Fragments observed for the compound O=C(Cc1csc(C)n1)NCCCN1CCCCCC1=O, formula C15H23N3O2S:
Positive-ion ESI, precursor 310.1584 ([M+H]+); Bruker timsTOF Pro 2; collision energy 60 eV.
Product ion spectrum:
70.9954,10 81.0701,2 98.0968,100 112.0220,52
126.0921,34 139.0327,3 140.0167,12 154.1231,18
